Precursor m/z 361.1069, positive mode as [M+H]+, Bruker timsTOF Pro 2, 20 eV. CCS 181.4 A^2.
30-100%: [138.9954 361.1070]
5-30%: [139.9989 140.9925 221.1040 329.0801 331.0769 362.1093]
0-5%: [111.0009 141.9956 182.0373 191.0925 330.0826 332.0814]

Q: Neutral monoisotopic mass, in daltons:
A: 360.0989
Q: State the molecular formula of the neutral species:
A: C17H17ClN4O3
Q: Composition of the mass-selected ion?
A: C17H18ClN4O3+
Q: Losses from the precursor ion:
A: CH4O (methanol) to 329.0801
Q: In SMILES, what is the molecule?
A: COC(=O)c1cnc(N2CCN(C(=O)c3cccc(Cl)c3)CC2)nc1
Q: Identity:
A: methyl 2-[4-(3-chlorobenzoyl)piperazin-1-yl]pyrimidine-5-carboxylate
